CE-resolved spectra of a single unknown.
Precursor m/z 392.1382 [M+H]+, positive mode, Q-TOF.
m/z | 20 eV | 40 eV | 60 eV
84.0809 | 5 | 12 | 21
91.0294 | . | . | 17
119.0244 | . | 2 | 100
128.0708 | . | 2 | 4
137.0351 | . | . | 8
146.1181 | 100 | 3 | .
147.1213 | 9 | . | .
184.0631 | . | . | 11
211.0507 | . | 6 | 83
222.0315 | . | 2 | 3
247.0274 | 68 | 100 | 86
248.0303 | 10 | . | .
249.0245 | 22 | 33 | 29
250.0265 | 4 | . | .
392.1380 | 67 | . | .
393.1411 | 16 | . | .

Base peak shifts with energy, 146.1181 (C7H16NO2+) first, then 119.0244 (C6H3N2O+) at the top of the ramp.
Question: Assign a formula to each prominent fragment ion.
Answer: 247.0274 C12H8ClN2O2+; 211.0507 C12H7N2O2+; 146.1181 C7H16NO2+; 119.0244 C6H3N2O+; 91.0294 C5H3N2+; 84.0809 C5H10N+
Question: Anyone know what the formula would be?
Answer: C19H22ClN3O4
Question: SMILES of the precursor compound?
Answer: O=C(Nc1ccnc(Oc2ccccc2Cl)c1)N1CCCC(OCCO)C1
Question: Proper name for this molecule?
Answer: N-[2-(2-chlorophenoxy)pyridin-4-yl]-3-(2-hydroxyethoxy)piperidine-1-carboxamide
